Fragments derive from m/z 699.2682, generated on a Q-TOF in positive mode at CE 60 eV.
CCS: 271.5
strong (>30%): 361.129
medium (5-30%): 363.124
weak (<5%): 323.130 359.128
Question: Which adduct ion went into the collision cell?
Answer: [2M+Na]+
Question: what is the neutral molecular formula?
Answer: C17H23ClN2O3
Question: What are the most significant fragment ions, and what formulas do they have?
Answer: 361.129 C17H23ClN2NaO3+
